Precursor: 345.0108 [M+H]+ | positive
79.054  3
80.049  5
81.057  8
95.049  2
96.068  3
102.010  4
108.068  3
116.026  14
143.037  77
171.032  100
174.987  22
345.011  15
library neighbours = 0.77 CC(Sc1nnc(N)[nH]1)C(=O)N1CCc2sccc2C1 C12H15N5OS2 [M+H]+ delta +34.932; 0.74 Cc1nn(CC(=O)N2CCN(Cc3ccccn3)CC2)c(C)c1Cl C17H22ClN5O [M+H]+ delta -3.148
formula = C12H14BrClN4O
rdbe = 7
groups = pyrazole; aryl chloride; aryl bromide
smiles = Cc1nn(CC(=O)n2nc(C)c(Br)c2C)c(C)c1Cl
name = 4-bromo-1-[(4-chloro-3,5-dimethyl-1H-pyrazol-1-yl)acetyl]-3,5-dimethyl-1H-pyrazole
instrument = Orbitrap ID-X
collision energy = stepped or merged NCE 15/20/60
